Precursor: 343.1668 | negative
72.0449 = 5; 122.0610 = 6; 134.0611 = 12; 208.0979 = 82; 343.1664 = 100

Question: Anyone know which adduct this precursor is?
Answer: [M-H]-
Question: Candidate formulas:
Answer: C19H24N2O4 (+1.4 ppm), C11H29ClN6O2S (-5.9 ppm), C18H27F2O2P (+7.0 ppm); 52 CHNOPSFCl formulas within 10 ppm
Question: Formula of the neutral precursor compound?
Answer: C19H24N2O4
Question: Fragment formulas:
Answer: 208.0979 C11H14NO3-; 134.0611 C8H8NO-; 122.0610 C7H8NO-; 72.0449 C3H6NO-
Question: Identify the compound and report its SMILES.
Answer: c1cc(COC(C)C(=O)NCc2c(C)cc(C)[nH]c2=O)cc(OC)c1
Question: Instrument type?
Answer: Bruker timsTOF Pro 2
Question: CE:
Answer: 20 eV
Question: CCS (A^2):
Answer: 183.2
